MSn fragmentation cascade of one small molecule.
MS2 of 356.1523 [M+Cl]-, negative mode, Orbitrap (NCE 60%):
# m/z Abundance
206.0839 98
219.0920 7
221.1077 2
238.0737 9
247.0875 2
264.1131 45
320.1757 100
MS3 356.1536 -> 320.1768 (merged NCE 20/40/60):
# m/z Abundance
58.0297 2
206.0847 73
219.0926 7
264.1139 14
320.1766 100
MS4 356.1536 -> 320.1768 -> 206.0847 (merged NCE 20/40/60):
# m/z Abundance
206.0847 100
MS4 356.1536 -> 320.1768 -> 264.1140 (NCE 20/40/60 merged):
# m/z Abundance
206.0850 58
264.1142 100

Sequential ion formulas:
C20H23ClN3O- -(ClH)-> C20H22N3O- -(C6H12NO)-> C14H10N2-
C20H23ClN3O- -(ClH)-> C20H22N3O- -(C4H8)-> C16H14N3O-
Question: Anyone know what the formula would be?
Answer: C20H23N3O
Question: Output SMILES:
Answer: [nH]1c(-c2ccccc2)nc2ccc(CCC(=O)NC(C)(C)C)cc12
